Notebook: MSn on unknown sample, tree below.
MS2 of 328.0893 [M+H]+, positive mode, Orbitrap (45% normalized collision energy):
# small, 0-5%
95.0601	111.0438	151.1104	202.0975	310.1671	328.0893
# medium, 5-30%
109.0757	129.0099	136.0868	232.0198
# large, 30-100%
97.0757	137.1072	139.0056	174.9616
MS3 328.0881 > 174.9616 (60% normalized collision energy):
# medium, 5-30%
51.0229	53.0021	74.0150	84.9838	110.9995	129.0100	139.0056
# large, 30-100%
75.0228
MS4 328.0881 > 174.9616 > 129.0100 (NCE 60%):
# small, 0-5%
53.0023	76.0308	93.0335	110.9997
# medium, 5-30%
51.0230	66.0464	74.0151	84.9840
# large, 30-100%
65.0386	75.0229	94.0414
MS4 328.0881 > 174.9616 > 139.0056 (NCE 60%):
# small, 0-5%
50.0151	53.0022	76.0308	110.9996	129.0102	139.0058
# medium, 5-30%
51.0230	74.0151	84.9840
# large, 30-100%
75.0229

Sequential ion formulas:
C14H19ClN3O2S+ -(C8H15N3)-> C6H4ClO2S+
Determine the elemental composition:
C14H18ClN3O2S
Assigned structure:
Cc1cc(C)n(CC(C)NS(=O)(=O)c2ccc(Cl)cc2)n1
